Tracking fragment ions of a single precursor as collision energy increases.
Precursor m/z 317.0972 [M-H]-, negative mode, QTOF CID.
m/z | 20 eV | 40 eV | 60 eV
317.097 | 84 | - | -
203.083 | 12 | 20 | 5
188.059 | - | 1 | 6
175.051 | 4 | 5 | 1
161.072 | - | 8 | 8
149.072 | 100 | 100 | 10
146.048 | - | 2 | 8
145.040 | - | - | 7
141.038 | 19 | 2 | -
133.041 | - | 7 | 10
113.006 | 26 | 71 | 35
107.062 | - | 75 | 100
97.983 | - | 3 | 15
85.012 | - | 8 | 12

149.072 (C8H9N2O-) dominates at low energy and 107.062 (C6H7N2-) at high energy.
fragments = 203.083 C11H11N2O2-; 149.072 C8H9N2O-; 141.038 C7H9OS-; 133.041 C7H5N2O-; 113.006 C5H5OS-; 107.062 C6H7N2-; 97.983 C4H2OS-; 85.012 C4H5S-
formula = C16H18N2O3S
smiles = CC(=O)Nc1cccc(NC(=O)C(C)Sc2ccoc2C)c1
